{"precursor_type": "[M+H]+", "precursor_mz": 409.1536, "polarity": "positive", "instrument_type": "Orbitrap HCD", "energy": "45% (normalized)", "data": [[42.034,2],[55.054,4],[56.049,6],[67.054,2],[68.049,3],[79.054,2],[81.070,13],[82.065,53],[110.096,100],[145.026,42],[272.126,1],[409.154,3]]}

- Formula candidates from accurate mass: C20H21N6O2P (-0.1 ppm), C21H20F4N2O2 (+0.6 ppm), C18H30ClO6P (-1.3 ppm), C13H19F3N8O4 (-4.4 ppm), C16H31Cl2FO6 (-4.5 ppm); 88 CHNOPSFCl formulas within 5 ppm
- What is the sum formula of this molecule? C21H20F4N2O2
- Peak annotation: 145.026 C7H4F3+; 110.096 C7H12N+; 82.065 C5H8N+; 81.070 C6H9+; 68.049 C4H6N+; 56.049 C3H6N+; 55.054 C4H7+
- Translate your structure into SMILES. O=C(OC1CN2CCC1CC2)N(Cc1cc(F)c(F)c(F)c1)c1cccc(F)c1
- What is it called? Tarafenacin
